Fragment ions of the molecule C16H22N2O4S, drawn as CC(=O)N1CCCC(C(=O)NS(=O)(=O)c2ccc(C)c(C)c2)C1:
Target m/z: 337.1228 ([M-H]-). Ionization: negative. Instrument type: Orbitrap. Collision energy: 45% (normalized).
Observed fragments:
strong (>30%): 84.045 [C4H6NO-] 121.065 169.032 [C8H9O2S-] 184.043 [C8H10NO2S-] 295.111 [C14H19N2O3S-] 337.122 [C16H21N2O4S-]
medium (5-30%): 41.998 [CNO-] 63.962 [O2S-] 98.061 [C5H8NO-] 120.081 140.071 [C7H10NO2-]
weak (<5%): 58.029 [C2H4NO-] 59.013 105.070 [C8H9-] 127.087 [C6H11N2O-] 185.027
